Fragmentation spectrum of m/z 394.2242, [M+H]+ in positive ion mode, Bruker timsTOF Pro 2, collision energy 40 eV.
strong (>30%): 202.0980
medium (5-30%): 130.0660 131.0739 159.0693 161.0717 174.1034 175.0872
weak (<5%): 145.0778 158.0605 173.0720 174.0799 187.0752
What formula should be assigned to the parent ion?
C22H28N5O2+
m/z 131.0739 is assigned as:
C9H9N+
Loss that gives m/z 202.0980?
C11H16N2O
Molecular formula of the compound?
C22H27N5O2
2D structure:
c1cncc(Oc2c(CN3CCN(c4cccc(OC)c4)CC3)c(C)nn2C)c1
